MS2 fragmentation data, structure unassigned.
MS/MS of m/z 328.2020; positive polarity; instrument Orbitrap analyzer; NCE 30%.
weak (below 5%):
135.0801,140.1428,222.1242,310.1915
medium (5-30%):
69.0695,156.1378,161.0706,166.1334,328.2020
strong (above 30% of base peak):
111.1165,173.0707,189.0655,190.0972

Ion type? [M+H]+. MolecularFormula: C19H25N3O2. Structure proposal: CC1(C)CCC(C(=O)NCCc2nnc(-c3ccccc3)o2)CC1.
